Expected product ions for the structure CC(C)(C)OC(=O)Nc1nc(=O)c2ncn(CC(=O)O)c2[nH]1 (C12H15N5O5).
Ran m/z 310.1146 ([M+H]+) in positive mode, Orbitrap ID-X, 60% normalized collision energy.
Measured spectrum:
short (below 5%): 94.0398 / 150.0296 / 166.0722
medium (5-30%): 124.0503 / 135.0299 / 137.0456 / 142.0609 / 153.0404 / 165.0406 / 167.0562 / 168.0402 / 186.0507 / 211.0461
tall (above 30% of base peak): 152.0564 / 164.0565 / 210.0620
